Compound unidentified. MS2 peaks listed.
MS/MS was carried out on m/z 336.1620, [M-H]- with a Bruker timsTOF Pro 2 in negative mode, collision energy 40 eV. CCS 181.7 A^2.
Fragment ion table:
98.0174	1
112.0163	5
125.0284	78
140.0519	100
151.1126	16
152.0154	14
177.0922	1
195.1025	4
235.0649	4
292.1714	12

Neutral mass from [M-H]-: 336.1620 + 1.0073 = 337.1693 Da.
Of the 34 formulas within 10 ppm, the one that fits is C18H24FNO4 (+1.0 ppm, RDBE 7).
Peak-by-peak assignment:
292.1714 C17H23FNO2-, loss of carbon dioxide (CO2)
235.0649 C12H10FNO3-, loss of C6H13O
152.0154 C7H3FNO2-, loss of C11H20O2
151.1126 C10H15O-, loss of C8H8FNO3
140.0519 C7H7FNO-, loss of C11H16O3
125.0284 C6H4FNO-, loss of C12H19O3
112.0163 C5H4O3-, loss of C13H19FNO
Identified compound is 3-cyclohexyl-3-[(3-fluoro-5-methoxyphenyl)carbamoyl]-3-methylpropanoic acid; C18H24FNO4; COc1cc(F)cc(NC(=O)C(C)(CC(=O)O)C2CCCCC2)c1
